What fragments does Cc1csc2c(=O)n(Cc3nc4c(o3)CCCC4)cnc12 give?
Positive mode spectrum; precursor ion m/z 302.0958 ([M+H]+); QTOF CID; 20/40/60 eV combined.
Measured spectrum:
strong (>30%): 136.076
medium (5-30%): 302.097 94.066 108.081 167.028 81.071
weak (<5%): 79.055 93.058 91.055
CCS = 171.2
